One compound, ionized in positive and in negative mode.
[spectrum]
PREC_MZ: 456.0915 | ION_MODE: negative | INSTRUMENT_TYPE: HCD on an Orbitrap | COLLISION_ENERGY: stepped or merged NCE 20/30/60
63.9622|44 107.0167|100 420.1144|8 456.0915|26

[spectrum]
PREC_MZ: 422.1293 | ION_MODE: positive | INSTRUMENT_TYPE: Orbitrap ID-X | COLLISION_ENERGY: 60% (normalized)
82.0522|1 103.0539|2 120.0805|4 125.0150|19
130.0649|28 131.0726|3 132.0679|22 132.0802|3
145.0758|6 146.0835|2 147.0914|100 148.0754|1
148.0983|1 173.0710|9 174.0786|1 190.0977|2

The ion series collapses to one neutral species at 421.1221 from 456.0915 as [M+Cl]-; 421.1220 from 422.1293 as [M+H]+.
1. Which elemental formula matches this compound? C20H24ClN3O3S
2. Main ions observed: from the [M+Cl]- precursor, 420.1144 C20H23ClN3O3S-, 107.0167 C3H7O2S-, 63.9622 O2S-
3. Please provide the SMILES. CCCS(=O)(=O)N1CCCc2cc(NC(=O)NCc3ccc(Cl)cc3)ccc21
